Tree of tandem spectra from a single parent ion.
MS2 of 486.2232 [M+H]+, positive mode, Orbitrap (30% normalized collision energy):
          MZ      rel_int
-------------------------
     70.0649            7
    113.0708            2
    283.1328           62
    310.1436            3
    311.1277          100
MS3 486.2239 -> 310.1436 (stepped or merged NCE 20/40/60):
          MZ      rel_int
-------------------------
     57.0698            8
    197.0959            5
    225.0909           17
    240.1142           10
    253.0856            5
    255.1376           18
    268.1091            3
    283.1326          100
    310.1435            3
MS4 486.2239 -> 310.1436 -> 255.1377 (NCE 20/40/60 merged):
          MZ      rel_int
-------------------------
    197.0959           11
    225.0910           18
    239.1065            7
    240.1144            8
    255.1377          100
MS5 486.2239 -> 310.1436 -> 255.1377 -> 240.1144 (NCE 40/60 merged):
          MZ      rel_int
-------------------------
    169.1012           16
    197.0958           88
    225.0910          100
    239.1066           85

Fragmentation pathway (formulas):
C25H32N3O7+ -(C6H12N2O4)-> C19H20NO3+ -(C2HNO)-> C17H19O2+ -(CH3)-> C16H16O2+
Formula	C25H31N3O7
Smiles	Cc1c(CC(=O)NC(CCCNC(N)=O)C(=O)O)c(=O)oc2c(C)c3occ(C(C)(C)C)c3cc12
Name	EiM07-29236
